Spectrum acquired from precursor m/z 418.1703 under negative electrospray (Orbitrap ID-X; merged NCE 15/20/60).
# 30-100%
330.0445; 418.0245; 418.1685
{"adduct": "[M+Cl]-", "precursor_ion": "C22H26ClFN3O2-", "formula": "C22H26FN3O2", "rdbe": "11", "class": "Pyridines and derivatives / Phenylpyridines", "smiles": "Cc1c(F)cc(C(=O)NC2CC2)cc1-c1ccc(C(=O)NCC(C)(C)C)cn1", "name": "Losmapimod"}
